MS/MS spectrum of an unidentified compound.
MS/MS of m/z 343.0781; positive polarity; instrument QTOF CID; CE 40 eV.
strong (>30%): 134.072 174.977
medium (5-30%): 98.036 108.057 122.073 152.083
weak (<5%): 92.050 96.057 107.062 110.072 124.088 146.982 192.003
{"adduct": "[M+H]+", "fragments": "174.977 C7H2ClF2O+, 146.982 C6H2ClF2+", "formula": "C14H13ClF2N4O2", "smiles": "O=C(NCC1CCC(c2ncn[nH]2)O1)c1c(F)ccc(F)c1Cl"}
